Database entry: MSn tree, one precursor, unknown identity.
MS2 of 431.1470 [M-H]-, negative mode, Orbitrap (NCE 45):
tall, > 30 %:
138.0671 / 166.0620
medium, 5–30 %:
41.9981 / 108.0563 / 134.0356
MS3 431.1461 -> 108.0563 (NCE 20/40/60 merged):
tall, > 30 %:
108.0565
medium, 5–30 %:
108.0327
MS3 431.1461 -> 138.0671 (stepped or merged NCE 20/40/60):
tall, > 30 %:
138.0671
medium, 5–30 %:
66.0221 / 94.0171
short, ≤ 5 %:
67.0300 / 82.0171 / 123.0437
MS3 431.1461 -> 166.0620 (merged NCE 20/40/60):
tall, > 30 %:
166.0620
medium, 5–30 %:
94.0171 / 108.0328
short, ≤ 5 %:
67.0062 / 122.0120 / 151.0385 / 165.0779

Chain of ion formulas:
C22H19N6O4- -(C17H13N3O4)-> C5H6N3-
C22H19N6O4- -(C16H11N3O3)-> C6H8N3O-
C22H19N6O4- -(C15H11N3O2)-> C7H8N3O2-
1. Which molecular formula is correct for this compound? C22H20N6O4
2. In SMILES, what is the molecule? Cc1cnc(NC(=O)c2cc(Oc3cnc(C(=O)N(C)C)nc3)c3cc(C)oc3c2)cn1
